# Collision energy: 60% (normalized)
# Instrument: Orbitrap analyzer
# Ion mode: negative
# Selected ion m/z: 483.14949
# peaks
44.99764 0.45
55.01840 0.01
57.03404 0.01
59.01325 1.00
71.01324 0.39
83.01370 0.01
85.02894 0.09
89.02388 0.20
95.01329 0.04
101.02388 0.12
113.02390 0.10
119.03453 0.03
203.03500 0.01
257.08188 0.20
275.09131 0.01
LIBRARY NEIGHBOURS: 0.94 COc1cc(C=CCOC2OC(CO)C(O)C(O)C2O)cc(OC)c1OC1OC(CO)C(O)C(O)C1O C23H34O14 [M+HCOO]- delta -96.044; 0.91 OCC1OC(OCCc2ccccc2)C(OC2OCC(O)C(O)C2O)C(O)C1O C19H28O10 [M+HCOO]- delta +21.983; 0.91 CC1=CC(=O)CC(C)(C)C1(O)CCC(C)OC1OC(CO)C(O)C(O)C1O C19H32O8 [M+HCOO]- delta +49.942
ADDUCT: [M+HCOO]-
FORMULA: C21H26O10
FRAGMENTS: 257.08188 C15H13O4-, 89.02388 C3H5O3-, 71.01324 C3H3O2-, 59.01325 C2H3O2-, 44.99764 CHO2-
RDBE: 9
CLASS: Benzopyrans
NP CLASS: Polyketides; Chromanes; Chromones
NAME: sec-o-Glucosylhamaudol
SMILES: Cc1cc(=O)c2c(O)c3c(cc2o1)OC(C)(C)C(OC1OC(CO)C(O)C(O)C1O)C3
